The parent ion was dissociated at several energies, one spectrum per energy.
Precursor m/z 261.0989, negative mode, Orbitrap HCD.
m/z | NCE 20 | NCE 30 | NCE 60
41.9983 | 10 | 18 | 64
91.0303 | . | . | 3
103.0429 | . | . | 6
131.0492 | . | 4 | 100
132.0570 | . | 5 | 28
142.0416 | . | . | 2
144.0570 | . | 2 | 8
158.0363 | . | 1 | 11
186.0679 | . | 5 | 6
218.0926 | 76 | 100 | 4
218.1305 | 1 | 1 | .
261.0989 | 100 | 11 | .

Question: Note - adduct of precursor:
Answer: [M-H]-
Question: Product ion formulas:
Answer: 218.0926 C11H12N3O2-, 158.0363 C8H4N3O-, 132.0570 C7H6N3-, 41.9983 CNO-
Question: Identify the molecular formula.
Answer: C12H14N4O3
Question: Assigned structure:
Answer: COCCC(=O)Nc1ccc2[nH]nc(C(N)=O)c2c1
